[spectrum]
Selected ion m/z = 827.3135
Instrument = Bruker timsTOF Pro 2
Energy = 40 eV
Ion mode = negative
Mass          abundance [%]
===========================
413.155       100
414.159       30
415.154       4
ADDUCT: [2M-H]-
NEUTRAL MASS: 414.1613
FORMULA: C22H26N2O4S
PRECURSOR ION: C44H51N4O8S2-
